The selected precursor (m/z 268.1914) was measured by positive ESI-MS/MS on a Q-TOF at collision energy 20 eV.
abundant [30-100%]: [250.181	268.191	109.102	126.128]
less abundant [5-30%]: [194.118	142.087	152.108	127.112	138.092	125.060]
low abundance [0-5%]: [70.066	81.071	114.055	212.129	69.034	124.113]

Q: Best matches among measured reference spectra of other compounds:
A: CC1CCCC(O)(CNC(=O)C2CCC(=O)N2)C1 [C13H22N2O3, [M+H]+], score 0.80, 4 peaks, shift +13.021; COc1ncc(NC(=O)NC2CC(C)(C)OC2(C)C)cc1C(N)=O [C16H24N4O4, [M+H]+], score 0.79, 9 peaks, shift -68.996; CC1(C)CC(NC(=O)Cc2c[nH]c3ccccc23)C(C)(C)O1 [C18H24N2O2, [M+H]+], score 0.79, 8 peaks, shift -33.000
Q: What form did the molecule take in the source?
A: [M+H]+
Q: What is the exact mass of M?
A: 267.1834
Q: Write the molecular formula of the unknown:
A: C15H25NO3
Q: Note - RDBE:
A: 4
Q: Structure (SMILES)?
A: C=CC1OCCC1C(=O)NC1CC(C)(C)OC1(C)C
